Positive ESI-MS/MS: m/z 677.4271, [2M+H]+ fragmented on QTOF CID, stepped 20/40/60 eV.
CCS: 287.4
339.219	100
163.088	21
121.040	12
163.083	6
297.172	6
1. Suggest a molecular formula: C20H26N4O
2. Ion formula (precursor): C40H53N8O2+
3. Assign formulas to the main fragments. 339.219 C20H27N4O+; 297.172 C17H21N4O+; 163.088 C9H11N2O+; 121.040 C6H5N2O+
4. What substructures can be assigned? amide; aniline nitrogen; benzene ring; pyridine; piperazine
5. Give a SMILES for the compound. Cc1cccc(N2CCN(C(=O)c3ccc(NC(C)C)nc3)CC2)c1
